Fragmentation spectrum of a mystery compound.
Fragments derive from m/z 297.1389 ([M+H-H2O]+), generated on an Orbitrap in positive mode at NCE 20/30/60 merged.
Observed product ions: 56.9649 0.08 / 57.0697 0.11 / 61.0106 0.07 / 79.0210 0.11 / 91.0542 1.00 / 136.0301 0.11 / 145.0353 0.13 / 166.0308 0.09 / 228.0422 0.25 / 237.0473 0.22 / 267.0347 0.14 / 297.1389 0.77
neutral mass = 314.1419
precursor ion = C21H17N2+
fragments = 91.0542 C7H7+
diagnostic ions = 91.0542 = benzyl/tropylium
formula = C21H18N2O
rdbe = 14
groups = alcohol, benzene ring, imidazole
smiles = OC(c1ccccc1)c1nc2ccccc2n1Cc1ccccc1
